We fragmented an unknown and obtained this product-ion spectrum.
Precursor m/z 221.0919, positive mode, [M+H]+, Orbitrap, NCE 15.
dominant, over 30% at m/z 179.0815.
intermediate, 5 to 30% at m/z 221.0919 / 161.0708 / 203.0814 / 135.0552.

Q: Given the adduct [M+H]+, what is the neutral mass? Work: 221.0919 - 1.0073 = 220.0846 Da.
My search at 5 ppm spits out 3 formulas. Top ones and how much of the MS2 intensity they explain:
C9H14F2N2S +0.2 ppm, 0%
C11H12N2O3 -0.8 ppm, 100%
C6H13ClN6O +3.1 ppm, 74%
The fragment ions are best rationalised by C11H12N2O3 (delta -0.8 ppm, RDBE 7).
Assign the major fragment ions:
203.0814 C11H11N2O2+, loss of water (H2O)
179.0815 C9H11N2O2+, loss of C2H2O
161.0708 C9H9N2O+, loss of C2H4O2
135.0552 C7H7N2O+, loss of C4H6O2
Fragment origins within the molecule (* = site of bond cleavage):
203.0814 *C(=O)c1ccc2c(c1)NC(=O)CC(C)N2
179.0815 *Nc1cc(C(=O)O)ccc1NC(*)C
161.0708 *c1ccc2c(c1)NC(=O)CC(*)N2
Correct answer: CC1CC(=O)Nc2cc(C(=O)O)ccc2N1 with formula C11H12N2O3
